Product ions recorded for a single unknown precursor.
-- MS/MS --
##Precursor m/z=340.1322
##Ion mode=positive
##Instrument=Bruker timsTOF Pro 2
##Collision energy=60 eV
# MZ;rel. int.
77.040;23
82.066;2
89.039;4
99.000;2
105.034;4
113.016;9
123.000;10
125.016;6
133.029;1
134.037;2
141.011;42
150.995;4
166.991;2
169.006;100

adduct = [M+H]+
formula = C17H22ClNO4
smiles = O=C(O)c1ccc(Cl)c(CN2CCC(OC3CCOC3)CC2)c1
name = 4-chloro-3-{[4-(oxolan-3-yloxy)piperidin-1-yl]methyl}benzoic acid
